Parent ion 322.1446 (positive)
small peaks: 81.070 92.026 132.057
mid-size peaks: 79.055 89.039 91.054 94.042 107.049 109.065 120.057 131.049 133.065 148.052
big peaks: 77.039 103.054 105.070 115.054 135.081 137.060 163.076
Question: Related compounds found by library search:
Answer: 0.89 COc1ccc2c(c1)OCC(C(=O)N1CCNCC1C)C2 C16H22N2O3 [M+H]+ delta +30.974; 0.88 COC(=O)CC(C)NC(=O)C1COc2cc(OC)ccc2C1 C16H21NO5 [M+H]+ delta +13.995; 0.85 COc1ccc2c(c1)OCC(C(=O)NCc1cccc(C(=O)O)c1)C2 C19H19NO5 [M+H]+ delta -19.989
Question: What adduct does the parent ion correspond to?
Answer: [M+H]+
Question: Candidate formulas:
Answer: C12H21ClFN5O2 (+1.7 ppm), C20H19NO3 (+2.6 ppm), C15H25F2NS2 (-7.2 ppm), C17H23NO3S (-7.9 ppm), C10H20ClF4N5 (+9.3 ppm); 38 CHNOPSFCl formulas within 10 ppm
Question: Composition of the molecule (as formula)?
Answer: C20H19NO3
Question: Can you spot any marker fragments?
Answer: 91.054 = benzyl/tropylium; 77.039 = phenyl
Question: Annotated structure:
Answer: c1(OC)ccc2c(c1)OCC(C(=O)NCC#Cc1ccccc1)C2
Question: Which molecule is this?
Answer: 7-methoxy-N-(3-phenylprop-2-yn-1-yl)-3,4-dihydro-2H-1-benzopyran-3-carboxamide
Question: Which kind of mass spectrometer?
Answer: Bruker timsTOF Pro 2
Question: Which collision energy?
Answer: 60 eV
Question: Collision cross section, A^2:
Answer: 179.8
